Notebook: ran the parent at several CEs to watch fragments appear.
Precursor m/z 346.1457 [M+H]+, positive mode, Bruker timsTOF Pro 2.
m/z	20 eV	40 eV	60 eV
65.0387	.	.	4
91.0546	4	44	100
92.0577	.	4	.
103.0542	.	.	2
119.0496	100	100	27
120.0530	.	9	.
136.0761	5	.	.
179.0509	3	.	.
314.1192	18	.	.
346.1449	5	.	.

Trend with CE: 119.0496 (C8H7O+) dominant early, 91.0546 (C7H7+) dominant late.
FORMULA	C19H20FNO4
SMILES	COC(=O)C(CNC(=O)c1ccccc1C)Cc1ccc(O)c(F)c1
NAME	methyl 2-[(3-fluoro-4-hydroxyphenyl)methyl]-3-[(2-methylphenyl)formamido]propanoate
